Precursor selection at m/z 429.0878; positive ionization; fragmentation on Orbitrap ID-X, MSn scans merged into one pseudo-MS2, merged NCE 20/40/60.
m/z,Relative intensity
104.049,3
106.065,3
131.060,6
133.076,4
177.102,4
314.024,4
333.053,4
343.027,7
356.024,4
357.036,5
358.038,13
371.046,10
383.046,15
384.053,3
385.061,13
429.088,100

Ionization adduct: [M+H]+
What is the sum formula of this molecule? C21H18Cl2N4O2
Can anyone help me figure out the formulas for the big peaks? 385.061 C19H15Cl2N4O+; 383.046 C19H13Cl2N4O+; 371.046 C18H13Cl2N4O+
List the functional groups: aniline nitrogen; benzene ring; pyridine; morpholine; imidazole; aryl chloride
SMILES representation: Cn1c(=O)c(-c2nc3ccc(N4CCOCC4)cc3[nH]2)c(Cl)c2cc(Cl)ccc21
